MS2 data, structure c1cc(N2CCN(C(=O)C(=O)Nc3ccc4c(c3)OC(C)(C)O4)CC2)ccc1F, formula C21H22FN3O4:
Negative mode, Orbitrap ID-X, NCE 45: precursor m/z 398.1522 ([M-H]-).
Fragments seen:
124.0563:597[C7H7FN-] 132.0085:999[C7H2NO2-] 133.0139:359 150.0190:968[C7H4NO3-]
